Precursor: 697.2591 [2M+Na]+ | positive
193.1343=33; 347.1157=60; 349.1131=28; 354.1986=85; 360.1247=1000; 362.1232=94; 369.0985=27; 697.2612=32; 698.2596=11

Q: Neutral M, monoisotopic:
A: 337.1348
Q: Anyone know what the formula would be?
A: C17H23NO4S
Q: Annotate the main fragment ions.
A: 360.1247 C17H23NNaO4S+
Q: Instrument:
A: Bruker timsTOF Pro 2
Q: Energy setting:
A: stepped 20/40/60 eV
Q: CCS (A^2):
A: 254.6
